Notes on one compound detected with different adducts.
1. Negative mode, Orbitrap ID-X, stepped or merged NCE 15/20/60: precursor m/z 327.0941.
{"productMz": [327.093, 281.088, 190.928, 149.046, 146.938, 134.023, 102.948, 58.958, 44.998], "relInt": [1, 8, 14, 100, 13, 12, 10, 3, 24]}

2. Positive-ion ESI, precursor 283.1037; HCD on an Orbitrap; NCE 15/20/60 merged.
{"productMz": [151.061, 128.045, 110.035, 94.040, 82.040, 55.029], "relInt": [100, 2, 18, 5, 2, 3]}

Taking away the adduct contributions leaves 282.0959 from 327.0941 as [M+HCOO]-, 282.0964 from 283.1037 as [M+H]+.
Formula	C11H14N4O5
Fragments	from the [M+H]+ precursor, 151.061 C6H7N4O+
Class	Nucleosides, nucleotides, and analogues > Purine nucleosides
Smiles	OCC1OC(n2cnc3c(=O)n(C)cnc32)C(O)C1O
Name	1-Methylinosine
